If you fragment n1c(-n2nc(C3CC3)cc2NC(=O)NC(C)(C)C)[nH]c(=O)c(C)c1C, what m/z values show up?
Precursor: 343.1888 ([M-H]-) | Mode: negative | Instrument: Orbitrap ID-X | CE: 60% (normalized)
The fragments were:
mz|RA|annotation
137.059|13|
138.067|100|
148.052|60|C7H6N3O-
150.068|6|C7H8N3O-
203.094|25|C10H11N4O-
217.110|6|C11H13N4O-
244.121|18|C12H14N5O-
270.100|11|C13H12N5O2-
